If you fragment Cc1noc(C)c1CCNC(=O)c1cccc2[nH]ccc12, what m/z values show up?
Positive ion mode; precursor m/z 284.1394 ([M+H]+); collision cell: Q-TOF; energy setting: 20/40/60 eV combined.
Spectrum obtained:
No.	Ion m/z	Relative intensity
1	82.0663	66
2	89.0396	81
3	116.0505	527
4	118.0662	53
5	124.0766	60
6	144.0454	1000
7	284.1401	76
Ion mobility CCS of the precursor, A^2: 165.5
